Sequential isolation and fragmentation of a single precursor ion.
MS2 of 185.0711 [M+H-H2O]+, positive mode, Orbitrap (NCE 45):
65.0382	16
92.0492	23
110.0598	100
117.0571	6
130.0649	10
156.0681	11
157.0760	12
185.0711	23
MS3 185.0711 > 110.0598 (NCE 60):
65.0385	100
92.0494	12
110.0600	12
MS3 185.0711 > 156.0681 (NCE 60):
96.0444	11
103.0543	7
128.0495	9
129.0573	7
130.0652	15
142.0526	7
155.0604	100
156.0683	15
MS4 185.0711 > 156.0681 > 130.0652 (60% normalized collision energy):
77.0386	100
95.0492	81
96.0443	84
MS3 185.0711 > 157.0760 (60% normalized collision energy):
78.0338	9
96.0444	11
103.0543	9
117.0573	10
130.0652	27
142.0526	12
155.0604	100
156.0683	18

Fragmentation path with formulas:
C11H9N2O+ -(C5HN)-> C6H8NO+
C11H9N2O+ -(CHO)-> C10H8N2+ -(CN)-> C9H8N+
C11H9N2O+ -(CO)-> C10H9N2+
- Molecular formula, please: C11H10N2O2
- What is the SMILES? O=C(O)c1cccn1Cc1ccccn1
